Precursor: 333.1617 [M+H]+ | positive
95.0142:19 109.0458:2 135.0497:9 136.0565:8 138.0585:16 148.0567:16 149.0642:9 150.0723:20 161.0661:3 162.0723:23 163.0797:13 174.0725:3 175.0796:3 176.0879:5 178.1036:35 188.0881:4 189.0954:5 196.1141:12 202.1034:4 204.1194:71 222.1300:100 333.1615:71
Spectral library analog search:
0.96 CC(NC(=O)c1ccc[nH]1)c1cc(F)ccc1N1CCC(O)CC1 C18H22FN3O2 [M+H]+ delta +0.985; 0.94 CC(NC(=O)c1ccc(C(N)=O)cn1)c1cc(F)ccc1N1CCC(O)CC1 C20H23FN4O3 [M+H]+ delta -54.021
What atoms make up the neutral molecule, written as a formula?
C18H21FN2O3
Best-matching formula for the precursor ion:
C18H22FN2O3+
Fragment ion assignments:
222.1300 C13H17FNO+; 204.1194 C13H15FN+; 178.1036 C11H13FN+; 162.0723 C10H9FN+; 150.0723 C9H9FN+
Report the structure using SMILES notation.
N1(c2ccc(F)cc2C(C)NC(=O)c2ccco2)CCC(O)CC1
Instrument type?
Bruker timsTOF Pro 2
Energy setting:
stepped 20/40/60 eV
CCS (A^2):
177.7
